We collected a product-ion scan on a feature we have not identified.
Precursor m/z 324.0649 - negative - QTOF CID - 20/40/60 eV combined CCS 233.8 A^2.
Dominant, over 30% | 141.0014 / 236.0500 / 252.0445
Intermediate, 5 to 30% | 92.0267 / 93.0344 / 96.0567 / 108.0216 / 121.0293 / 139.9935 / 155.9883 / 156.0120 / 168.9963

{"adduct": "[M-H]-", "formula": "C13H15N3O5S", "smiles": "CCOc1ccc(S(=O)(=O)Nc2ccn(C)n2)cc1C(=O)O", "name": "2-ethoxy-5-[(1-methyl-1H-pyrazol-3-yl)sulfamoyl]benzoic acid"}
